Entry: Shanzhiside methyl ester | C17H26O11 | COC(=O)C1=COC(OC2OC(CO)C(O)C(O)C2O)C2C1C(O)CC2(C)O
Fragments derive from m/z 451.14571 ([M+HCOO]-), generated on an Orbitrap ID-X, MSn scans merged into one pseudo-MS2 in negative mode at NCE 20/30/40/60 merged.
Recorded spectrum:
{"peak_mz": [101.02429,68.99809,243.08631,44.99787,405.13849,83.05015,125.02433,69.03449],
 "y": [100.0,89.8,65.5,34.1,12.6,11.5,10.4,8.9],
 "label": ["C4H5O3-","C3HO2-","C11H15O6-","CHO2-","C17H25O11-","C5H7O-","C6H5O3-","C4H5O-"]}
